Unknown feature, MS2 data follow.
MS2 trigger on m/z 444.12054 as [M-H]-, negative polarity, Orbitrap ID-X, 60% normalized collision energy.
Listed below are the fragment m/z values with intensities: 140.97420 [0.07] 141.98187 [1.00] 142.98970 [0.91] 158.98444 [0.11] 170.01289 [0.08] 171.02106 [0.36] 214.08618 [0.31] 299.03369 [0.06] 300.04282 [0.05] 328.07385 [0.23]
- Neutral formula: C23H24ClNO6
- Inferred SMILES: CCOc1cc(C2C3=C(CCCC3=O)NC3=C2C(=O)CCC3)cc(Cl)c1OCC(=O)O
